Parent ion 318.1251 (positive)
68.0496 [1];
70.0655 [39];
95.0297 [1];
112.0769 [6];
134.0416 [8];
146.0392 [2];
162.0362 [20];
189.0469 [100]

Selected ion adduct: [M+H]+
Which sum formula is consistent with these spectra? C16H16FN3O3
Note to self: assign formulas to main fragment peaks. 189.0469 C10H6FN2O+; 112.0769 C6H10NO+; 70.0655 C4H8N+
Class-specific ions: 70.0655 = pyrrolinium (proline/pyrrolidine immonium)
Translate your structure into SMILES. CC(=O)N1CCC(OC(=O)c2c[nH]nc2-c2ccc(F)cc2)C1
MS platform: Bruker timsTOF Pro 2
Collision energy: 40 eV
Collision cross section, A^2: 167.4
